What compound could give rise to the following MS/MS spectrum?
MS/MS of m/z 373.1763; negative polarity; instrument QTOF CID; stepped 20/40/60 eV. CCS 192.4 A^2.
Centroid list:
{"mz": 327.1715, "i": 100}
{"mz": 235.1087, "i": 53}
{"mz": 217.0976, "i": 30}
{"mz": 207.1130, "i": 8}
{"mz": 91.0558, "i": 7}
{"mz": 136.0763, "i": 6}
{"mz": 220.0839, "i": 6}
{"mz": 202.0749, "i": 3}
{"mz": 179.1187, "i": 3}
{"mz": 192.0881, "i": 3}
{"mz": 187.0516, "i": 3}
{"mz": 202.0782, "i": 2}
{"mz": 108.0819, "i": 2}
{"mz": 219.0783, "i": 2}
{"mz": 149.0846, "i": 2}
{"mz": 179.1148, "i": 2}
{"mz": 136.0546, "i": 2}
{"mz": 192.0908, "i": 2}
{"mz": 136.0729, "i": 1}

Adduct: [M+HCOO]-
Neutral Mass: 328.1787
Precursor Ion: C20H25N2O5-
Fragments: 327.1715 C19H23N2O3-; 235.1087 C12H15N2O3-; 220.0839 C11H12N2O3-; 217.0976 C12H13N2O2-; 207.1130 C11H15N2O2-; 202.0749 C11H10N2O2-; 136.0763 C8H10NO-; 91.0558 C7H7-
Neutral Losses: CH2O2 (formic acid from the adduct) to 327.1715
Formula: C19H24N2O3
Smiles: CC(C)c1cc(C(=O)N(C)CC(O)Cc2ccccc2)cc(O)n1
